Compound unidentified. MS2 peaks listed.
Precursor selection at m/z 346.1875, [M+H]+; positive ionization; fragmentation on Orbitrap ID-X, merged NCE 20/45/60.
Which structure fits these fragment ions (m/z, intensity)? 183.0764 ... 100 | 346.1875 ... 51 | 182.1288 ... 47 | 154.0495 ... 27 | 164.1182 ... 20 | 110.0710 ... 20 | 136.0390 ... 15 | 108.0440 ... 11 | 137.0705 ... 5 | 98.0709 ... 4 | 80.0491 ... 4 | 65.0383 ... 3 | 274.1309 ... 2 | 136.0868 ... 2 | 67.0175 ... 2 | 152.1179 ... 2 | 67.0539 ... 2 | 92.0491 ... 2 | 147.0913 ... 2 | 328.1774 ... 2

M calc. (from [M+H]+): 346.1875 - 1.0073 = 345.1802 Da
We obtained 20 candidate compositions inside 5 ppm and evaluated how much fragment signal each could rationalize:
C17H23N5O3 +0.4 ppm, 100%
C15H25F2N5S +1.0 ppm, 70%
C14H24FN5O4 -2.9 ppm, 100%
C15H28N3O4P -4.4 ppm, 100%
C16H28ClN3O3 -4.9 ppm, 94%
Tied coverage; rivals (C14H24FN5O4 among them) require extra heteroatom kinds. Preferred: C17H23N5O3, +0.4 ppm, RDBE 9.
Product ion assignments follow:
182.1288 C9H16N3O+, loss of C8H8N2O2
164.1182 C9H14N3+, loss of C8H10N2O3
136.0390 C7H6NO2+, loss of C10H18N4O
110.0710 C5H8N3+, loss of C12H16N2O3
108.0440 C6H6NO+, loss of C11H18N4O2
Putative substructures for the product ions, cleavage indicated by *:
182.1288 *Nc1cc(C2CCCOC2)nn1C
The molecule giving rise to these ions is Cc1nn(C)c(=O)c(C(=O)Nc2cc(C3CCCOC3)nn2C)c1C (C17H23N5O3).
